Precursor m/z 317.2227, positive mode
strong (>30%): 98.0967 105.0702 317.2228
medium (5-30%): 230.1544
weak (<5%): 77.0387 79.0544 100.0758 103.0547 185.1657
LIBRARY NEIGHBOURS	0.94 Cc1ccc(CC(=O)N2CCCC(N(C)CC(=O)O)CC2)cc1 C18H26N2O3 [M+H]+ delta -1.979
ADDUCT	[M+H]+
FORMULA	C19H28N2O2
FRAGMENTS	230.1544 C15H20NO+; 105.0702 C8H9+; 98.0967 C6H12N+; 79.0544 C6H7+; 77.0387 C6H5+
DIAGNOSTIC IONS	77.0387 = phenyl
SMILES	Cc1ccccc1CC(=O)N1CCC(CN2CCOCC2)CC1
INSTRUMENT	Bruker timsTOF Pro 2
COLLISION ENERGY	stepped 20/40/60 eV
CCS	169.3
